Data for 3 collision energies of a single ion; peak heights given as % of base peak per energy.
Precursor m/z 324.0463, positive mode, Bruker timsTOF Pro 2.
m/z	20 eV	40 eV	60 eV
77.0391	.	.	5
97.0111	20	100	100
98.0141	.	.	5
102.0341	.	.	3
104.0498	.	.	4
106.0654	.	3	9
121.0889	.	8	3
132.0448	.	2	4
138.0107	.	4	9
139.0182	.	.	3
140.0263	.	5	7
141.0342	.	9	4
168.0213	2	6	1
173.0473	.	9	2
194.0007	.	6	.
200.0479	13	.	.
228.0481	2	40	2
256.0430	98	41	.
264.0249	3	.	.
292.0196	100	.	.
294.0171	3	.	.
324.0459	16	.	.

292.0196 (C14H11ClNO2S+) rules the low-energy spectrum, and 97.0111 (C5H5S+) rules the high-energy one.
ADDUCT	[M+H]+
FRAGMENTS	292.0196 C14H11ClNO2S+; 256.0430 C14H10NO2S+; 228.0481 C13H10NOS+; 200.0479 C9H11ClNO2+; 97.0111 C5H5S+
FORMULA	C15H14ClNO3S
SMILES	COC(=O)c1ccc(Cl)c(NC(=O)Cc2ccsc2)c1C
